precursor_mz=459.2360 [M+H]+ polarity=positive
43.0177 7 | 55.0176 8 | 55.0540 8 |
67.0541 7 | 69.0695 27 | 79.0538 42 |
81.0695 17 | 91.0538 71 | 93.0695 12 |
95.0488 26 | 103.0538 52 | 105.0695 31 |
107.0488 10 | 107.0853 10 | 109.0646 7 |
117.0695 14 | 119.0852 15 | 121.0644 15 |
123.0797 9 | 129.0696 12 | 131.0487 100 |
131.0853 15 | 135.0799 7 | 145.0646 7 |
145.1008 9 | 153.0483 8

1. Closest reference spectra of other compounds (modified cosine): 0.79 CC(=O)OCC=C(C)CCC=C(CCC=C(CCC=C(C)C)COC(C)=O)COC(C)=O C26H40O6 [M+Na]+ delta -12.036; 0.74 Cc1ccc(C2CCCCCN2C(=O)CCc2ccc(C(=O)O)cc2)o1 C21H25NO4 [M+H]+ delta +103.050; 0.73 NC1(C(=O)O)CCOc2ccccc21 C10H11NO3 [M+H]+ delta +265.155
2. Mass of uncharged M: 458.2305
3. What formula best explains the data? C26H34O7
4. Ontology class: Fatty Acyls / Fatty acids and conjugates
5. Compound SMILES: O(C(=O)C=CC=CC=CC=CC(=O)O)C1CCC2(CO2)C(C2(C)OC2CC=C(C)C)C1OC
6. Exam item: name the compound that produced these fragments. fumagillin
7. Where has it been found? Aspergillus fumigatus, Aspergillus terreus
8. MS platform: Orbitrap ID-X
9. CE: 60% (normalized)
